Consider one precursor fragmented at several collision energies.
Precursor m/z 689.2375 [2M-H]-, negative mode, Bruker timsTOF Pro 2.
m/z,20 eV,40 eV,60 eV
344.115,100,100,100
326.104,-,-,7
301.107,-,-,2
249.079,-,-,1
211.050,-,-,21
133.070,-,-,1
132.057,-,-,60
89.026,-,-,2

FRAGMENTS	344.115 C19H14N5O2-, 211.050 C12H7N2O2-, 132.057 C7H6N3-
FORMULA	C19H15N5O2
SMILES	Cc1nnc2ccc(C(=O)Nc3cccc(Oc4ccncc4)c3)cn12
